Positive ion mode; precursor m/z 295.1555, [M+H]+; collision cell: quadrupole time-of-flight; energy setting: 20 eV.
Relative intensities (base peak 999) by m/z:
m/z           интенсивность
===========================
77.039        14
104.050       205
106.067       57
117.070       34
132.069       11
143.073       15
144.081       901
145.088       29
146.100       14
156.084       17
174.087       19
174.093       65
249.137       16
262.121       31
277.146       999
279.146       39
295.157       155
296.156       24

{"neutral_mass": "294.1481", "precursor_ion": "C17H19N4O+", "fragments": "277.146 C17H17N4+, 106.067 C7H8N+, 104.050 C7H6N+", "neutral_losses": "H2O (water) to 277.146", "formula": "C17H18N4O", "rdbe": "11", "groups": "alcohol, aniline nitrogen, benzene ring", "smiles": "CC(Nc1cccc(CO)c1)c1cn(-c2ccccc2)nn1"}
